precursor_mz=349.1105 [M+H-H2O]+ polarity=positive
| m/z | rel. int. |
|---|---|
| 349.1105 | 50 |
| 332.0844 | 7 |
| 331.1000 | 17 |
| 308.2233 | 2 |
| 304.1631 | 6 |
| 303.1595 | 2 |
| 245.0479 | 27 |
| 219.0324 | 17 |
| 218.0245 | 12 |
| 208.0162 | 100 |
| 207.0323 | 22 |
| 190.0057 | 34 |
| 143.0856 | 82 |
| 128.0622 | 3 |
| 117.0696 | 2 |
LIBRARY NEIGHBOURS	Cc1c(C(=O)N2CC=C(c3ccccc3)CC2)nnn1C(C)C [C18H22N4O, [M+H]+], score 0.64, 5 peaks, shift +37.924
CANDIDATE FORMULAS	C14H24ClF4O2P (-0.2 ppm), C21H19ClN2O2 (+0.8 ppm), C18H23Cl2F3 (+2.5 ppm), C11H14N10O5 (-2.9 ppm), C11H26Cl2FN4O2P (-4.5 ppm); 62 CHNOPSFCl formulas within 5 ppm
FORMULA	C21H19ClN2O2
GROUPS	amide; alcohol; benzene ring; pyridine; aryl chloride
SMILES	O=C(NCC1(C(O)c2ccccc2)CC1)c1cc(Cl)cc2cccnc12
INSTRUMENT	Orbitrap ID-X
COLLISION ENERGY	NCE 20
